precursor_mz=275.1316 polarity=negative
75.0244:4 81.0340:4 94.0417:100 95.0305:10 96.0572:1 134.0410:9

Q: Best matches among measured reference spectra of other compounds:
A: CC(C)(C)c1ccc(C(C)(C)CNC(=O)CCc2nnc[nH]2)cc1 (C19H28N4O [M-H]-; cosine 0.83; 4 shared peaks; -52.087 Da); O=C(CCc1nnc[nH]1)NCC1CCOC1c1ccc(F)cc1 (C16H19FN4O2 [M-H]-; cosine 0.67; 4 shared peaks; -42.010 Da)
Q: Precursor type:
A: [M-H]-
Q: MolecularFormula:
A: C14H17FN4O
Q: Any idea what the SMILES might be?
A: c1c(F)cccc1C1CN(C(C)c2nnc[nH]2)CCO1
Q: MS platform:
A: Bruker timsTOF Pro 2
Q: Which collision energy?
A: 60 eV
Q: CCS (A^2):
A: 165.8
